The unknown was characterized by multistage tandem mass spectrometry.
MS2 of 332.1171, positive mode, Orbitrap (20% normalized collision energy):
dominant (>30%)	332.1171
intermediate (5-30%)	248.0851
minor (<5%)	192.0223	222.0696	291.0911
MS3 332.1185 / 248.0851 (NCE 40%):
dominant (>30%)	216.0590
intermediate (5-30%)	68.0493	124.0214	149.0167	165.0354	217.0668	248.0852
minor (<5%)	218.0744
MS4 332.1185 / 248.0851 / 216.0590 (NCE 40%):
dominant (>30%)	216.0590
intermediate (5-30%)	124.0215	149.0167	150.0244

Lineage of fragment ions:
C15H18N5O2S+, minus C3H4N2O gives C12H14N3OS+, minus CH4O gives C11H10N3S+
{"adduct": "[M+H]+", "formula": "C15H17N5O2S", "smiles": "COC1CC(c2nnc(C)o2)N(c2ncnc3sc(C)cc23)C1"}
